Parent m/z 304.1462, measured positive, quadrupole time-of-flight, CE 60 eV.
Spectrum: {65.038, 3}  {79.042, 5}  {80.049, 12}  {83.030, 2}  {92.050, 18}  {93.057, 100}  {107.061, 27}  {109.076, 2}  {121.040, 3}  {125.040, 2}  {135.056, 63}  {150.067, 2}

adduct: [M+H]+
formula: C16H18FN3O2
smiles: CC(COc1ccccc1F)NC(=O)NCc1cccnc1
